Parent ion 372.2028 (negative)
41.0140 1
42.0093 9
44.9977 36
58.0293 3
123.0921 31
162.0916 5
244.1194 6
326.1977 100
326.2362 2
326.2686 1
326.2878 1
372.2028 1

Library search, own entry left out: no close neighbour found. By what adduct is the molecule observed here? [M+HCOO]-. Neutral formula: C18H25N5O. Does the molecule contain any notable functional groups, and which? amide; benzene ring. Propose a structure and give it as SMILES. O=C(CCCc1ccccc1)NCc1nnnn1C1CCCCC1. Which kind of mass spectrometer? Orbitrap ID-X. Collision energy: NCE 15/20/60 merged.
